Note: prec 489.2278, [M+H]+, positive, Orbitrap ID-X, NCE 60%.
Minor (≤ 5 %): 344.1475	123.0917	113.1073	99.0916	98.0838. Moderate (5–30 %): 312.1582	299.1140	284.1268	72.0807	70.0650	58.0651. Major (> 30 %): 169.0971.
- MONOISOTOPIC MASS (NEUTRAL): 488.2206
- Formula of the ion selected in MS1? C23H33N6O4S+
- Label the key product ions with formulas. 113.1073 C6H13N2+; 99.0916 C5H11N2+; 72.0807 C4H10N+; 70.0650 C4H8N+; 58.0651 C3H8N+
- Any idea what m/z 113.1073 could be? C6H13N2+
- Precursor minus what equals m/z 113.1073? C17H20N4O4S
- Top-ranked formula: C23H32N6O4S
- Note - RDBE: 11
- Compound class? Benzenesulfonamides
- Groups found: tertiary amine, sulfonamide, benzene ring, piperazine, imidazole
- Can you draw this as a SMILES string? CCCc1nc(C)c2c(=O)nc(-c3cc(S(=O)(=O)N4CCN(CC)CC4)ccc3OCC)[nH]n12
